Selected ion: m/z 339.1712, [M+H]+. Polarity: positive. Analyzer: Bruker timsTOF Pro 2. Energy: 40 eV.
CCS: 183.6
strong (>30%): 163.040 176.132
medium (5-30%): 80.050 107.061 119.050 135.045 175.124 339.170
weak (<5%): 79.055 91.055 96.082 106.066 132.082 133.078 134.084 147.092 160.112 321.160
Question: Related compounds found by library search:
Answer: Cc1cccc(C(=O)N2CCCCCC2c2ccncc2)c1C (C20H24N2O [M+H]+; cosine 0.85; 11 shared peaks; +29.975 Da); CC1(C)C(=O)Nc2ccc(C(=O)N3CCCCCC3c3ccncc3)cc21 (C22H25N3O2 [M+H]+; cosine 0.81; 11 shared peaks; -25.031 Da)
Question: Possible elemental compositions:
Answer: C17H23FN2O4 (-0.8 ppm), C20H22N2O3 (+2.6 ppm), C15H28FO5P (-5.7 ppm); 45 CHNOPSFCl formulas within 10 ppm
Question: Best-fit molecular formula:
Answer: C20H22N2O3
Question: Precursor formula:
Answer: C20H23N2O3+
Question: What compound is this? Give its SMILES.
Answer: c1c(CC(=O)O)cccc1C(=O)N1CCCCCC1c1ccncc1
